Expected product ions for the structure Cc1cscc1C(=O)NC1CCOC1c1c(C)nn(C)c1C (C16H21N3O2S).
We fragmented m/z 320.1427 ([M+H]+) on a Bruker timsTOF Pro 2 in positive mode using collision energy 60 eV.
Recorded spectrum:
S (30-100%): 125.006 [C6H5OS+],97.012 [C5H5S+]
M (5-30%): 111.092 [C6H11N2+]
W (0-5%): 123.092 [C7H11N2+]
CCS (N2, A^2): 176.3
